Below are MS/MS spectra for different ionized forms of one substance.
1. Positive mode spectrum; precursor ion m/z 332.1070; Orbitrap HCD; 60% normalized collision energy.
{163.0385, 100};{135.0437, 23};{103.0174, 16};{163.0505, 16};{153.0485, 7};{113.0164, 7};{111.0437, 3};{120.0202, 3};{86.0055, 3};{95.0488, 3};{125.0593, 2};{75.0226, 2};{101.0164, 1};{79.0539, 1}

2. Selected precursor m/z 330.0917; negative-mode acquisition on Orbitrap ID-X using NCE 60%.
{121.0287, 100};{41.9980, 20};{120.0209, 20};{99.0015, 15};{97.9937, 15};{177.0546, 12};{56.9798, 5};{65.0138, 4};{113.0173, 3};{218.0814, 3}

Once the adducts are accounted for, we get 331.0997 from 332.1070 as [M+H]+; 331.0990 from 330.0917 as [M-H]-.
1. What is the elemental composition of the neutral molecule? C16H17N3O3S
2. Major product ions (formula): from the [M-H]- precursor, 113.0173 C4H5N2S-, 41.9980 CNO-
3. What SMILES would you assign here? COC(=O)c1ccc(C(=O)NC2CCN(c3nccs3)C2)cc1
